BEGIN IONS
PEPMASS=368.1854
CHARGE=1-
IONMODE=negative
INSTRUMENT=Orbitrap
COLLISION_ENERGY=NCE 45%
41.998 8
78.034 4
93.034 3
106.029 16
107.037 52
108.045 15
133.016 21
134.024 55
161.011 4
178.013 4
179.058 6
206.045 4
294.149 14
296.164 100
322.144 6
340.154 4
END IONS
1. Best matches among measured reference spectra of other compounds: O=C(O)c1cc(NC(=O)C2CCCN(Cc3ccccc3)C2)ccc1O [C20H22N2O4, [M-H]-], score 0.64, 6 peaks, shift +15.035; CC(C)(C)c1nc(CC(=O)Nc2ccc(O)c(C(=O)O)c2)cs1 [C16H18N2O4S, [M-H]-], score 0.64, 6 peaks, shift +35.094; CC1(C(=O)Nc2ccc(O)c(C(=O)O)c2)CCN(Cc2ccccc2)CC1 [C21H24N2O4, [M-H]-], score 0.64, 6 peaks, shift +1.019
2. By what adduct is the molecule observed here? [M-H]-
3. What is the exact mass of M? 369.1940
4. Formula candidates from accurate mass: C14H31N3O6S (-1.8 ppm), C22H27NO4 (-3.6 ppm), C18H23N7O2 (+3.7 ppm); 23 CHNOPSFCl formulas within 5 ppm
5. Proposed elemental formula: C22H27NO4
6. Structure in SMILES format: CCOC(=O)c1cc(NC(=O)C(C)c2ccc(CC(C)C)cc2)ccc1O
7. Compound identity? ethyl 2-hydroxy-5-{[2-(4-isobutylphenyl)propanoyl]amino}benzoate
